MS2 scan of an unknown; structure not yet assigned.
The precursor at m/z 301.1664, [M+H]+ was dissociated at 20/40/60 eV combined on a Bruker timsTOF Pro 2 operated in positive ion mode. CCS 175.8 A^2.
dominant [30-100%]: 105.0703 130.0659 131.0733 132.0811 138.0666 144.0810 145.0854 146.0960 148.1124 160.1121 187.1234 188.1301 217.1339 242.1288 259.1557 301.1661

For [M+H]+ the neutral molecule weighs 301.1664 - 1.0073 = 300.1591.
A 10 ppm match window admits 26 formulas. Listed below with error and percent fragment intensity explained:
C16H20N4O2 +1.7 ppm, 100%
C11H21ClN8 +4.5 ppm, 81%
C9H17FN10O +6.8 ppm, 96%
C14H19F3N4 +9.8 ppm, 87%
Top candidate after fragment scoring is C16H20N4O2 at +1.7 ppm with RDBE 9.
Formulas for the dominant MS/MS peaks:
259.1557 C14H19N4O+, loss of C2H2O
217.1339 C13H17N2O+, loss of C3H4N2O
188.1301 C12H16N2+, loss of C4H5N2O2
187.1234 C12H15N2+, loss of C4H6N2O2
160.1121 C11H14N+, loss of C5H7N3O2
146.0960 C10H12N+, loss of C6H9N3O2
138.0666 C6H8N3O+, loss of C10H13NO
132.0811 C9H10N+, loss of C7H11N3O2
131.0733 C9H9N+, loss of C7H12N3O2
These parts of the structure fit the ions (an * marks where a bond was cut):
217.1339 *C(=O)N1CCN(c2cc(C)ccc2C)CC1
188.1301 *N1CCN(c2cc(C)ccc2C)CC1
187.1234 *N1CCN(c2cc(C)ccc2C)CC1
Top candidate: 1-(2,5-dimethylphenyl)-4-(5-methyl-1,2,4-oxadiazole-3-carbonyl)piperazine, C16H20N4O2, SMILES Cc1ccc(C)c(N2CCN(C(=O)c3noc(C)n3)CC2)c1
